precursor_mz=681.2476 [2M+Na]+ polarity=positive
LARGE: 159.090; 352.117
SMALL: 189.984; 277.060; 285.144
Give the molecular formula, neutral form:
C18H20ClN3O
MS2 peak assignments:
159.090 C8H12N2Na+
Please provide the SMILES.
Cc1ccc(CN(C)C(=O)NC2CCc3c(Cl)cccc32)nc1
MS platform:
Bruker timsTOF Pro 2
CE:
60 eV
CCS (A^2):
249.2
